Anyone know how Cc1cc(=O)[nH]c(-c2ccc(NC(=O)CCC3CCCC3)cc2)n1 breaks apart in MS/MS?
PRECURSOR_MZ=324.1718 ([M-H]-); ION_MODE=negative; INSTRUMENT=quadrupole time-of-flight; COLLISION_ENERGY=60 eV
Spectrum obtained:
m/z: 199.0752, 117.0464, 172.0640, 198.0665, 184.0624, 92.0508, 90.0350, 226.0628, 211.0863, 107.0247, 171.0818
Abundance: 100, 68, 11, 8, 6, 5, 4, 4, 4, 3, 3
assignment: -, -, C10H8N2O-, C11H8N3O-, C11H8N2O-, C6H6N-, C6H4N-, C12H8N3O2-, -, C5H3N2O-, C12H11O-
